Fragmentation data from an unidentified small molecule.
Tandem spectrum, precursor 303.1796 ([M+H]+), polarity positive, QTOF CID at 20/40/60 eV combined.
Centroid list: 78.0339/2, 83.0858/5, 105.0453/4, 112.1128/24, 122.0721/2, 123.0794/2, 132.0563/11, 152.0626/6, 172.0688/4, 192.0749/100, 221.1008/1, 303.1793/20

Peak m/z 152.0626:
C7H7FN3+
Determine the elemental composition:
C14H21F3N4
Rings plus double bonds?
5
Assigned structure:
C1CCn2c(CNC3CCCCC3)nnc2C1C(F)(F)F
